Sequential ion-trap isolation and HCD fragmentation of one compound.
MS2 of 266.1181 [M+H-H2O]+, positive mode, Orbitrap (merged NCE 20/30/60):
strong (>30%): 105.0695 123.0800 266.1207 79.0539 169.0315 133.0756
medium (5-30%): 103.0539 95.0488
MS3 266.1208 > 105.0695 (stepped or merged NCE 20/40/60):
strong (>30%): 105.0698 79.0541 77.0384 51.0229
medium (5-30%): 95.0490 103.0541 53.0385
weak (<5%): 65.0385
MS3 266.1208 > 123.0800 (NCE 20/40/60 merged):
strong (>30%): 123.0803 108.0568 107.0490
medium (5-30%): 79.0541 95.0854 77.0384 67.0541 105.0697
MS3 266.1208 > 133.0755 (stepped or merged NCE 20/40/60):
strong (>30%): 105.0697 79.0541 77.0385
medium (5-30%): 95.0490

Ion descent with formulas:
C14H17FNO3+ -(C6H8FNO3)-> C8H9+
C14H17FNO3+ -(C6H6FNO2)-> C8H11O+
FORMULA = C14H18FNO4
SMILES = CC(C)(C)OC(=O)NC(CC(=O)O)c1ccc(F)cc1
